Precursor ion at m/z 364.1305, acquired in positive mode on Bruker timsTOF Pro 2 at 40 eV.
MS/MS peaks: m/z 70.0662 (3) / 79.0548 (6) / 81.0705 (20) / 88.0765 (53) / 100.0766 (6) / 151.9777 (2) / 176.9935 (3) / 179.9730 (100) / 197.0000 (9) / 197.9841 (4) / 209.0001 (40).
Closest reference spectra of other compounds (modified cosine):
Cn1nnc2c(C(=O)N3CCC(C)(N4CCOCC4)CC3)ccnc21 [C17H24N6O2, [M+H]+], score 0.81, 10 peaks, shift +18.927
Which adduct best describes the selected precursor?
[M+H]+
Candidate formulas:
C15H20F3N3O2S (+1.1 ppm), C12H19ClFN7O3 (+2.8 ppm), C12H22Cl2F3N5 (+7.7 ppm); 95 CHNOPSFCl formulas within 10 ppm
Which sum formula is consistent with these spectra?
C15H20F3N3O2S
Annotated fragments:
209.0001 C6H4F3N2OS+, 197.0000 C5H4F3N2OS+, 179.9730 C5HF3NOS+, 88.0765 C4H10NO+, 81.0705 C6H9+
Write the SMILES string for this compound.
CC1(N2CCOCC2)CCN(C(=O)c2ncsc2C(F)(F)F)CC1
Compound:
4-{4-methyl-1-[5-(trifluoromethyl)-1,3-thiazole-4-carbonyl]piperidin-4-yl}morpholine
